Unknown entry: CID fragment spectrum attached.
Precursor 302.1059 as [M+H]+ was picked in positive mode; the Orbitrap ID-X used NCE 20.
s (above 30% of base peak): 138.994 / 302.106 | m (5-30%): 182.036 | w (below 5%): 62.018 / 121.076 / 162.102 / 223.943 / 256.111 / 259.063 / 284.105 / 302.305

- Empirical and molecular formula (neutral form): C16H16ClN3O
- What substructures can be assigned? amide, aniline nitrogen, benzene ring, pyridine, piperazine, aryl chloride
- Deduced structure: C(=O)(c1ccccc1Cl)N1CCN(c2ccccn2)CC1
